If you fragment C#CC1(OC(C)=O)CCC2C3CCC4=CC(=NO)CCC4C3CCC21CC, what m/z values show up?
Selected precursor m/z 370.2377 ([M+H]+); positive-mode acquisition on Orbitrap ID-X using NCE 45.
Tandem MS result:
+++, > 30 %:
91.0538 [C7H7+]	98.0596 [C5H8NO+]	105.0694 [C8H9+]	124.0753 [C7H10NO+]	131.0851 [C10H11+]
++, 5–30 %:
43.0176 [C2H3O+]	79.0538 [C6H7+]	93.0695 [C7H9+]	107.0851 [C8H11+]	108.0803 [C7H10N+]	117.0694 [C9H9+]	119.0851 [C9H11+]	129.0694 [C10H9+]	133.1008 [C10H13+]	143.0852 [C11H11+]	145.1008 [C11H13+]	157.1009 [C12H13+]	159.1165 [C12H15+]	310.2165 [C21H28NO+]	370.2379 [C23H32NO3+]
